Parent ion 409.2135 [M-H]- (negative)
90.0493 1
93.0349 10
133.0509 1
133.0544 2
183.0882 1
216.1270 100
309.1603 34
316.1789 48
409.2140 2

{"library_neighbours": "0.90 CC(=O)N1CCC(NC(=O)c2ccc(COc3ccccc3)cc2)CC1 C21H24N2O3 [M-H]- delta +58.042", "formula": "C24H30N2O4", "neutral_losses": "C5H8O2 (a Boc group, as isobutene + CO2) to 309.1603", "smiles": "CC(C)(C)OC(=O)N1CCC(NC(=O)c2ccc(COc3ccccc3)cc2)CC1", "name": "tert-butyl 4-[4-(phenoxymethyl)benzamido]piperidine-1-carboxylate", "instrument": "Bruker timsTOF Pro 2", "collision_energy": "40 eV", "ccs": "222.3"}
